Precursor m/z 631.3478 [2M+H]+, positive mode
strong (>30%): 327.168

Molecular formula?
C16H21N5O2
Instrument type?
Bruker timsTOF Pro 2
Which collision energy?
60 eV
Collision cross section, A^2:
258.6
